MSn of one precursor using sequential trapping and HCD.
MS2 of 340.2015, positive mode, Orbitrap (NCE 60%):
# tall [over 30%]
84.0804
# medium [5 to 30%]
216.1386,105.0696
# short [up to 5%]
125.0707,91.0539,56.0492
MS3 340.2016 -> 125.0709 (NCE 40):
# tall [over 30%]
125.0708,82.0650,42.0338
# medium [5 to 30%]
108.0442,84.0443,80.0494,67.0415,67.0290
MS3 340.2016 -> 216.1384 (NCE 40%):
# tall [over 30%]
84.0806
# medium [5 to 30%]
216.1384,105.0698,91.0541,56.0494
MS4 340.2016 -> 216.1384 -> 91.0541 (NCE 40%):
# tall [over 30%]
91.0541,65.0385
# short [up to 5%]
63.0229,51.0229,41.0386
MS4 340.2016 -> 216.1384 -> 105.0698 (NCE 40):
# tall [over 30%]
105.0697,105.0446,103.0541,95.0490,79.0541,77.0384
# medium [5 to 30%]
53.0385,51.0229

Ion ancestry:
C20H26N3O2+ -(C14H17NO)-> C6H9N2O+
C20H26N3O2+ -(C6H8N2O)-> C14H18NO+ -(C7H11NO)-> C7H7+
C20H26N3O2+ -(C6H8N2O)-> C14H18NO+ -(C6H9NO)-> C8H9+
Question: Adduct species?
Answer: [M+H]+
Question: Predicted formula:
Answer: C20H25N3O2
Question: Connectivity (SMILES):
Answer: Cc1cc(C)nc(OC2CCCN(C(=O)CCc3ccccc3)C2)n1
